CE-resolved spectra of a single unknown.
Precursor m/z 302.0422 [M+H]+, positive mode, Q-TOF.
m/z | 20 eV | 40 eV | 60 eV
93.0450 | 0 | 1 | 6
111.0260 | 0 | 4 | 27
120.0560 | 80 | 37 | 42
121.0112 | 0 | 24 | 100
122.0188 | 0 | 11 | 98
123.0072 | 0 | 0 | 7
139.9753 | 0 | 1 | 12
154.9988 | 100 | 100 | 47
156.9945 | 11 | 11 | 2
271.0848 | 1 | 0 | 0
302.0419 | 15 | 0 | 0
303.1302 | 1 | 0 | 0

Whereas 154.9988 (C7H7S2+) is the most intense fragment under gentle conditions, 121.0112 (C7H5S+) prevails under harsh ones.
Question: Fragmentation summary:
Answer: 154.9988 C7H7S2+; 139.9753 C6H4S2+; 122.0188 C7H6S+; 121.0112 C7H5S+; 120.0560 C6H6N3+; 111.0260 C6H7S+
Question: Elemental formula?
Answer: C14H11N3OS2
Question: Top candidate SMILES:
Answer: N#Cc1cnccc1NC(=O)C1SCCc2sccc21
